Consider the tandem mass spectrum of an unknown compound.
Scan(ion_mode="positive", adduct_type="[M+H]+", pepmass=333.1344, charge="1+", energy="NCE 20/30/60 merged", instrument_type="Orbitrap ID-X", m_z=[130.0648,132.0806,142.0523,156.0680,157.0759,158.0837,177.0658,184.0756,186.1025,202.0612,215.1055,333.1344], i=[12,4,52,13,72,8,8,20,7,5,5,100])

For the [M+H]+ case the neutral comes to 333.1344 - 1.0073 = 332.1271 Da.
35 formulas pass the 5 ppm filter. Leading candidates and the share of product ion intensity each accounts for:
C9H14F2N10O2 +0.6 ppm, 97%
C19H16N4O2 -0.6 ppm, 100%
C10H18FN8O2P -0.9 ppm, 100%
C16H17FN4O3 -4.0 ppm, 100%
Tied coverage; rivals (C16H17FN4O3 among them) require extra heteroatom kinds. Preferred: C19H16N4O2, -0.6 ppm, RDBE 14.
Can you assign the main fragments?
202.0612 C10H8N3O2+, loss of C9H9N
186.1025 C11H12N3+, loss of C8H5NO2
177.0658 C9H9N2O2+, loss of C10H8N2
158.0837 C10H10N2+, loss of C9H7N2O2
157.0759 C10H9N2+, loss of C9H8N2O2
156.0680 C10H8N2+, loss of C9H9N2O2
142.0523 C9H6N2+, loss of C10H11N2O2
132.0806 C9H10N+, loss of C10H7N3O2
130.0648 C9H8N+, loss of C10H9N3O2; indolylmethyl (quinolinium)
Observed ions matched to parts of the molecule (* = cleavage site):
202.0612 *C=NNC(=O)COc1ccccc1C#N
177.0658 *NC(=O)COc1ccccc1C#N
158.0837 *N=Cc1cn(C)c2ccccc12
157.0759 *N=Cc1cn(C)c2ccccc12
Our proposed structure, Cn1cc(C=NNC(=O)COc2ccccc2C#N)c2ccccc21, matches the formula C19H16N4O2.
